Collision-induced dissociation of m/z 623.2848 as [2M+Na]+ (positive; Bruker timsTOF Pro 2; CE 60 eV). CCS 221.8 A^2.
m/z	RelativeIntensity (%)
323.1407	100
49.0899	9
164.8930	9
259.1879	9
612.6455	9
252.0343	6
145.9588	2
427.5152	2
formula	C17H20N2O3
precursor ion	C34H40N4NaO6+
